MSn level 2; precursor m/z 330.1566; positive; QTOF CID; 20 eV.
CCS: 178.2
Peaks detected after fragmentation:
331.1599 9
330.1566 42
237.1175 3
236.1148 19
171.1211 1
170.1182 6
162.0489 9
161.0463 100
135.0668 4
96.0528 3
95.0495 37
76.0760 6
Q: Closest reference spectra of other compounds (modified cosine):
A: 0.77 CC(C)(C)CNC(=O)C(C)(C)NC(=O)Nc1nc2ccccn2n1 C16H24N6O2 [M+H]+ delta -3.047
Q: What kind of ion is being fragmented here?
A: [M+H]+
Q: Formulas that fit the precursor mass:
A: C16H19N5O3 (+1.6 ppm), C12H24FNO8 (+2.2 ppm), C13H26ClF2N3S (-3.3 ppm), C15H23NO7 (+5.7 ppm); 40 CHNOPSFCl formulas within 10 ppm
Q: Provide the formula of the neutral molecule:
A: C16H19N5O3
Q: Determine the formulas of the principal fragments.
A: 236.1148 C10H14N5O2+, 170.1182 C9H16NO2+, 161.0463 C7H5N4O+, 135.0668 C6H7N4+, 95.0495 C6H7O+, 76.0760 C3H10NO+
Q: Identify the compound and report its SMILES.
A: COCCN(Cc1ccc(C)o1)C(=O)Nc1nnc2ccccn12
